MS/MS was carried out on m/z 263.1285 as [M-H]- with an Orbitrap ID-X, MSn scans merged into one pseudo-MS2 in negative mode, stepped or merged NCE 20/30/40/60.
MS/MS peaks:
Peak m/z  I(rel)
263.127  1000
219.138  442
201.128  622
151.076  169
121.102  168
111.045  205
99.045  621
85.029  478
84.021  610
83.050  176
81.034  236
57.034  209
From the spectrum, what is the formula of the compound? C15H20O4
Functional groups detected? lactone; alcohol
Canonical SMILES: C=C1C(=O)OC2C=C(C)CCC=C(CO)CC(O)C12
Can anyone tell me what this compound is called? (6Z,10E)-4-hydroxy-6-(hydroxymethyl)-10-methyl-3-methylidene-3a,4,5,8,9,11a-hexahydrocyclodeca[b]furan-2-one
